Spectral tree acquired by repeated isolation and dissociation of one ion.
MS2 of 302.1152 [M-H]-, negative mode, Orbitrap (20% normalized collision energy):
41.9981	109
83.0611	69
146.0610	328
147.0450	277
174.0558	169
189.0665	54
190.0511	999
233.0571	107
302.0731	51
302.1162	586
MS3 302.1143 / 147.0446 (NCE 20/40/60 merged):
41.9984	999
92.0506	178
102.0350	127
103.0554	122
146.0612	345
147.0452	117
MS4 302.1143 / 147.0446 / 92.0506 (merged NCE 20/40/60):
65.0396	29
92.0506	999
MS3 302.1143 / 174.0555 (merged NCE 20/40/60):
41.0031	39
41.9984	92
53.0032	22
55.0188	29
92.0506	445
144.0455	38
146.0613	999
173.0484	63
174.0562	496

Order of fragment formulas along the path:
C15H16N3O4-, minus C6H9N3O2 gives C9H7O2-
C15H16N3O4-, minus C5H8N2O2 gives C10H8NO2-
1. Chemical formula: C15H17N3O4
2. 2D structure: CC(C)c1noc(CCC(=O)Nc2ccc(C(=O)O)cc2)n1
